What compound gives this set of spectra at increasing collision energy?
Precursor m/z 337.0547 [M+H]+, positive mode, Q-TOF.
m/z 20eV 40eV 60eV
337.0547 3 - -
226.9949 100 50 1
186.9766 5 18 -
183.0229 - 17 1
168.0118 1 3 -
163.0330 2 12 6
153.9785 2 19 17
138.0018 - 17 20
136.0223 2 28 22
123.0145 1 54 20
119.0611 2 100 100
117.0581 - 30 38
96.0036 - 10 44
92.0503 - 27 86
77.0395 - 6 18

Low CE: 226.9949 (C8H7N2O2S2+) most intense. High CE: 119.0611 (C7H7N2+) most intense.
{"fragments": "226.9949 C8H7N2O2S2+, 183.0229 C7H7N2O2S+, 163.0330 C8H7N2S+, 138.0018 C6H4NOS+, 136.0223 C7H6NS+, 123.0145 C6H5NS+, 119.0611 C7H7N2+, 117.0581 C8H7N+", "formula": "C12H12N6O2S2", "smiles": "C=CCn1nnnc1SCC1=Nc2ccccc2S(=O)(=O)N1"}
